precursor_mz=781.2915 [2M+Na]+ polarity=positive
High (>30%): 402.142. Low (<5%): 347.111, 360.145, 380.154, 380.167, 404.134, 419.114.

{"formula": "C19H20F3N3O2", "instrument": "Bruker timsTOF Pro 2", "collision_energy": "40 eV", "ccs": "253.3"}
